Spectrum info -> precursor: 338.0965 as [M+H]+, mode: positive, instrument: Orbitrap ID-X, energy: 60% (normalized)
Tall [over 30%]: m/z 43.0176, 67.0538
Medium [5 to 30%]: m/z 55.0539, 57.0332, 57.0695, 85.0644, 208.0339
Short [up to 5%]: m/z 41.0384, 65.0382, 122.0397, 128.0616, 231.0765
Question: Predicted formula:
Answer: C15H16FN3O3S
Question: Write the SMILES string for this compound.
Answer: O=C(O)CSc1nnc(-c2ccc(F)cc2)n1CC1CCCO1
